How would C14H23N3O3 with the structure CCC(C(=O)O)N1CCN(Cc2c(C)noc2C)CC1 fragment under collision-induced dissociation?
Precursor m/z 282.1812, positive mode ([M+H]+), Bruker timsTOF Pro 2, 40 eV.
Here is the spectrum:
68.050: 1.00
83.060: 0.07
84.068: 0.26
98.097: 0.06
110.060: 0.71
125.107: 0.02
127.124: 0.79
173.128: 0.09
CCS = 166.4
